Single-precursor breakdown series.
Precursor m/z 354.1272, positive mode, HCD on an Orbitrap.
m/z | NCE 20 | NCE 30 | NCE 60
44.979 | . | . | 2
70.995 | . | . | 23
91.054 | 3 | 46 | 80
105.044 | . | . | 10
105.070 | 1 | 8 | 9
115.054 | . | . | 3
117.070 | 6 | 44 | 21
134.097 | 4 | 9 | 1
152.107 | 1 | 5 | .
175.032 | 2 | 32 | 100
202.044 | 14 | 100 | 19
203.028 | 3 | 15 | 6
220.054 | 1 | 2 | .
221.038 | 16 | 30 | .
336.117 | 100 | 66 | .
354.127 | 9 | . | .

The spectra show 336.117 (C19H18N3OS+) as the strongest signal at low energy, with 175.032 (C9H7N2S+) taking its place at high energy.
{"adduct": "[M+H]+", "fragments": "336.117 C19H18N3OS+, 203.028 C10H7N2OS+, 202.044 C10H8N3S+, 175.032 C9H7N2S+, 117.070 C9H9+, 91.054 C7H7+", "formula": "C19H19N3O2S", "smiles": "O=C(Cc1csc(-c2ccccn2)n1)NC(CO)Cc1ccccc1"}
